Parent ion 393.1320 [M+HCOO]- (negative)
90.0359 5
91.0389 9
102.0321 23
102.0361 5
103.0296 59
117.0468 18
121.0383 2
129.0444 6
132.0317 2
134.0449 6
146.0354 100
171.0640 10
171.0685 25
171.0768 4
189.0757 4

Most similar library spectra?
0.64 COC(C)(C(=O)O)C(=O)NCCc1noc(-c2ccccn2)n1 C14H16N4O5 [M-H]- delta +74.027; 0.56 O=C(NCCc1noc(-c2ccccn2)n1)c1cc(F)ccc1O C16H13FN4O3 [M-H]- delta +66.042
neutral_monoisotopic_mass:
348.1335
Anyone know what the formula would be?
C18H16N6O2
Which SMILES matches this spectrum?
N(CC(=O)NCCc1noc(-c2ccccn2)n1)c1ccc(C#N)cc1
MS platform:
Bruker timsTOF Pro 2
Which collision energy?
60 eV
Collision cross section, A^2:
186.9
